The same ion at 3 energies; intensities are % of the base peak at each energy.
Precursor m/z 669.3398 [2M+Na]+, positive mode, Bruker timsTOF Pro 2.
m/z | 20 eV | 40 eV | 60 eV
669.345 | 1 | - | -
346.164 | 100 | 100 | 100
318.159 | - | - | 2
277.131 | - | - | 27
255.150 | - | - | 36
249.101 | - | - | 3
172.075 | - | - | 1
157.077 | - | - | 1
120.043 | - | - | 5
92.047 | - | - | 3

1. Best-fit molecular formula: C18H21N5O
2. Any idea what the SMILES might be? CCn1cc(C(=O)N2CCCC2Cn2ccnn2)c2ccccc21
